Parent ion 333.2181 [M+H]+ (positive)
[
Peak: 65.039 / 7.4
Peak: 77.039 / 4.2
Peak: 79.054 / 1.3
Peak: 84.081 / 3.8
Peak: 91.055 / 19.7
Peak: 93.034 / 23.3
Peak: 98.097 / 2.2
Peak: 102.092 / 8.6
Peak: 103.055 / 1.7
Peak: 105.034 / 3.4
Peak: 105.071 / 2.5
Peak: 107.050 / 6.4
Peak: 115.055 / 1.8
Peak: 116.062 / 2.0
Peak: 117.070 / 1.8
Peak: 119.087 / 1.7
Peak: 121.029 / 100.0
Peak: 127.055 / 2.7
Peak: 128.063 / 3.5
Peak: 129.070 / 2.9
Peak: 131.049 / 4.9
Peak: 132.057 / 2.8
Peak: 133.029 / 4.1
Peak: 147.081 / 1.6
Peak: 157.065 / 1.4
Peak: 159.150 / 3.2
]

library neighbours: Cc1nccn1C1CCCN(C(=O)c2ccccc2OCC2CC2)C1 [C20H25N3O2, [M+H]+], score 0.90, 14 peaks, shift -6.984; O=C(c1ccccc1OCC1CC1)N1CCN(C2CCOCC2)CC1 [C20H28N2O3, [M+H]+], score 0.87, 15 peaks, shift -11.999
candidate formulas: C19H28N2O3 (+2.5 ppm), C14H29ClN6O (+5.1 ppm), C14H28F4N2O2 (+6.4 ppm); 19 CHNOPSFCl formulas within 10 ppm
formula: C19H28N2O3
smiles: CC1CN(C(=O)c2ccccc2OC2CCC2)CC(C)N1CCO
instrument: Bruker timsTOF Pro 2
collision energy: 60 eV
ccs: 182.1
